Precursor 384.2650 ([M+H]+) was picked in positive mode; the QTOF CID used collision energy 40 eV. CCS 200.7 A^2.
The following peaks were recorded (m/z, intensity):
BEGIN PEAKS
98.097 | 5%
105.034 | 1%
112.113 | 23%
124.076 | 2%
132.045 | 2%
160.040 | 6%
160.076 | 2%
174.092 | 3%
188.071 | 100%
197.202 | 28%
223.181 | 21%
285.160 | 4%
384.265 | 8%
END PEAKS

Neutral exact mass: 383.2573
Q: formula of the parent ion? C23H34N3O2+
Assign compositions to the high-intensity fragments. 197.202 C12H25N2+, 188.071 C11H10NO2+, 112.113 C7H14N+
What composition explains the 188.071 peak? C11H10NO2+
Identify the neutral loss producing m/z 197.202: C11H9NO2
Which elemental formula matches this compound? C23H33N3O2
Ring/double-bond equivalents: 9
Substructure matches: amide; tertiary amine; benzene ring; indole; piperidine
Candidate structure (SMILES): CCOc1ccc2cc(C(=O)N3CCCC(CN4CCCCCC4)C3)[nH]c2c1
What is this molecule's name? 2-{3-[(azepan-1-yl)methyl]piperidine-1-carbonyl}-6-ethoxy-1H-indole
